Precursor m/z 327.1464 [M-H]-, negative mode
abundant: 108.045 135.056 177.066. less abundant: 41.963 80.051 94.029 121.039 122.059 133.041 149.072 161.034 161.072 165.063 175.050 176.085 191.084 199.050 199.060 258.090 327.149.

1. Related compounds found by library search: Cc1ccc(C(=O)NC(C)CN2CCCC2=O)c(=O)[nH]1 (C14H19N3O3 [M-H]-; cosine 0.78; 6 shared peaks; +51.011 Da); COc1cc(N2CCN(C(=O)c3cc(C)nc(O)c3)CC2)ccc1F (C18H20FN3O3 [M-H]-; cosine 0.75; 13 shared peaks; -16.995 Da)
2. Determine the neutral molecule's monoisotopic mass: 328.1535
3. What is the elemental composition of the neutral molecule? C17H20N4O3
4. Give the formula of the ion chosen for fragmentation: C17H19N4O3-
5. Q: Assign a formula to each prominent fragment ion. 177.066 C9H9N2O2-, 135.056 C7H7N2O-, 108.045 C6H6NO-
6. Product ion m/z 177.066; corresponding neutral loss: C8H10N2O
7. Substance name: 4-[4-(4-methoxypyridin-2-yl)piperazine-1-carbonyl]-6-methylpyridin-2-ol
8. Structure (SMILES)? COc1ccnc(N2CCN(C(=O)c3cc(C)nc(O)c3)CC2)c1
9. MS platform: Bruker timsTOF Pro 2
10. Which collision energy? 40 eV
11. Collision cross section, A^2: 188.9
